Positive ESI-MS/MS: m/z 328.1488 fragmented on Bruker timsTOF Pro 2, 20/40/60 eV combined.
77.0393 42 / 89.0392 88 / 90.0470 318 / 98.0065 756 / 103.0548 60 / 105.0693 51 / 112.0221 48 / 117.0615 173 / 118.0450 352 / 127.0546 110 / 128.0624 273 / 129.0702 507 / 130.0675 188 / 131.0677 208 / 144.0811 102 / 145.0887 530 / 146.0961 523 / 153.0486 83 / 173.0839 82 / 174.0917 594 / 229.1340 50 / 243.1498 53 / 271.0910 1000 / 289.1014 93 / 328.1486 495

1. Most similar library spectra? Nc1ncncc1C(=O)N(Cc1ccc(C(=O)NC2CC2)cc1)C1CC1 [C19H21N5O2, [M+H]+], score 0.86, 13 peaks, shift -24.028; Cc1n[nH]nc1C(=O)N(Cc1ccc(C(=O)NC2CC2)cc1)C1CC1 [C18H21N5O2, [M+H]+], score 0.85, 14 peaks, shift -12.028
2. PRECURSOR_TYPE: [M+H]+
3. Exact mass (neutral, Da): 327.1405
4. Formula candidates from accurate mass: C14H24ClF2NO3 (+0.8 ppm), C18H21N3OS (+3.0 ppm), C14H21N3O6 (-4.6 ppm), C11H22FN3O7 (-8.1 ppm), C12H26ClN3O3S (+9.7 ppm); 41 CHNOPSFCl formulas within 10 ppm
5. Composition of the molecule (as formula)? C18H21N3OS
6. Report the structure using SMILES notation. C(c1cncs1)N(Cc1ccc(C(=O)NC2CC2)cc1)C1CC1
